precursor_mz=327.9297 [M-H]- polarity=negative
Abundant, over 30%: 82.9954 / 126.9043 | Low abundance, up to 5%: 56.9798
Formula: C11H8INOS
Fragments: 82.9954 C4H3S-
Smiles: O=C(Nc1ccc(I)cc1)c1cccs1
Name: N-(4-iodophenyl)thiophene-2-carboxamide
Instrument: Orbitrap ID-X
Collision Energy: 60% (normalized)
